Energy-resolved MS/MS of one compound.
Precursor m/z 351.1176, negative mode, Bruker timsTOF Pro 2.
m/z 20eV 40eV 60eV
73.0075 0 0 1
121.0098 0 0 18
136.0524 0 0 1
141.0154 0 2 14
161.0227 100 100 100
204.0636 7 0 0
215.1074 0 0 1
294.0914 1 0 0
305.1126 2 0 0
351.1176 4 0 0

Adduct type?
[M+HCOO]-
Annotate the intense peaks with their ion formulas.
161.0227 C7H4F3O-; 141.0154 C7H3F2O-; 121.0098 C7H2FO-
Which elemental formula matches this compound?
C13H17F3N2O3
Predicted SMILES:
CC(O)CNC(=O)NCCOc1ccc(C(F)(F)F)cc1
